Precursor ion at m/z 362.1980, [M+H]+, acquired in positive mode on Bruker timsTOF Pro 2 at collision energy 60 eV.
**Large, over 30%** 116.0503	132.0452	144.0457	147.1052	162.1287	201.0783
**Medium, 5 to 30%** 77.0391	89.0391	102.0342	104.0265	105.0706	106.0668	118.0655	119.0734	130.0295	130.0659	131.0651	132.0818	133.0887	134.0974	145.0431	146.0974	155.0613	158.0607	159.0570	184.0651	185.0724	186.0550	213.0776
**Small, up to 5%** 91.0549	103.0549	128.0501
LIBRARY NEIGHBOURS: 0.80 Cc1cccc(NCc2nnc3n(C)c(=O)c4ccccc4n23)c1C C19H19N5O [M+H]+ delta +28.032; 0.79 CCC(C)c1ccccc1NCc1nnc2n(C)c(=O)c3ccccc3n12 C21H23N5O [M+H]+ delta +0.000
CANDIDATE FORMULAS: C21H23N5O (+1.3 ppm), C13H24F5N5O (+1.7 ppm), C20H28ClN3O (-3.8 ppm), C12H29ClFN5O4 (+4.2 ppm), C10H29ClFN9S (-8.8 ppm); 43 CHNOPSFCl formulas within 10 ppm
FORMULA: C21H23N5O
GROUPS: aniline nitrogen, benzene ring, pyrimidine
SMILES: CCc1cc(NCc2nnc3n(C)c(=O)c4ccccc4n23)ccc1CC
